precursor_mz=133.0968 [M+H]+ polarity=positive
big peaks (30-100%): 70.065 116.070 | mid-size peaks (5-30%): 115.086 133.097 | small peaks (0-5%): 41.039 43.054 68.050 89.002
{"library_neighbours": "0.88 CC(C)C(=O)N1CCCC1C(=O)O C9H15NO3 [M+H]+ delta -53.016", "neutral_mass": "132.0899", "formula": "C5H12N2O2", "precursor_ion": "C5H13N2O2+", "fragments": "116.070 C5H10NO2+, 115.086 C5H11N2O+, 70.065 C4H8N+", "np_class": "Amino acids and Peptides; Small peptides; Aminoacids", "smiles": "NCCCC(N)C(=O)O", "name": "L-ornithine", "reported_from": "Caenorhabditis elegans, Homo sapiens and 7 more", "instrument": "Orbitrap ID-X", "collision_energy": "merged NCE 15/20/60"}
